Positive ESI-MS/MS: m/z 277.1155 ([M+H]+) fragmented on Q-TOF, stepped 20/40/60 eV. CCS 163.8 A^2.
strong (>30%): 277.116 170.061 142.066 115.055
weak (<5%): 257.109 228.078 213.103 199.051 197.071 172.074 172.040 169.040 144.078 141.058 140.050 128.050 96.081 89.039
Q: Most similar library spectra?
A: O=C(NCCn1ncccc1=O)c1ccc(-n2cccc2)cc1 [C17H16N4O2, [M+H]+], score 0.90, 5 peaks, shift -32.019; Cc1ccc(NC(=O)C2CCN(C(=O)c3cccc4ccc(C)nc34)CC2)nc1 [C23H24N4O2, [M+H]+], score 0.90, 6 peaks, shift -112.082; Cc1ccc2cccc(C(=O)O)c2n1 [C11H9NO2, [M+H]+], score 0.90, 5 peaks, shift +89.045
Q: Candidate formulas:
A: C15H14F2N2O (+2.9 ppm), C10H20F3O3P (-7.2 ppm), C11H20ClF3O2 (-7.9 ppm); 23 CHNOPSFCl formulas within 10 ppm
Q: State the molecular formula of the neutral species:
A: C15H14F2N2O
Q: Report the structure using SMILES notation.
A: Cc1nc2ccccc2cc1C(=O)NC1CC(F)(F)C1
